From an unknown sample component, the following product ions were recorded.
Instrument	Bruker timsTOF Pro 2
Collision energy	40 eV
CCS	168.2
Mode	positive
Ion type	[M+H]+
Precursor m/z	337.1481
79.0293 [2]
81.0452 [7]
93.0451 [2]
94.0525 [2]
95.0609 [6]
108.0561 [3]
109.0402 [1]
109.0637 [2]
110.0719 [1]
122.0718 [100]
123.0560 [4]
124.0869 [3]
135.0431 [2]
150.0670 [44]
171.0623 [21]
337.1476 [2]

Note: [M+H]+ assumed; M = 337.1481 - 1.0073 = 336.1408 Da.
Mass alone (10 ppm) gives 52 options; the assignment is C16H18F2N4O2, error +3.1 ppm, RDBE 9.
Breaking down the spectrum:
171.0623 C9H9F2O+, loss of C7H10N4O
122.0718 C6H8N3+, loss of C10H11F2NO2
108.0561 C5H6N3+, loss of C11H13F2NO2
81.0452 C4H5N2+, loss of C12H14F2N2O2
Matched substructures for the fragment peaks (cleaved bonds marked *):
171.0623 *Cc1cccc(OCC(F)F)c1
122.0718 *CN(C)c1cnccn1
108.0561 *N(C)c1cnccn1
81.0452 *c1cnccn1
The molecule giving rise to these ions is CN(CC(=O)NCc1cccc(OCC(F)F)c1)c1cnccn1 (C16H18F2N4O2).
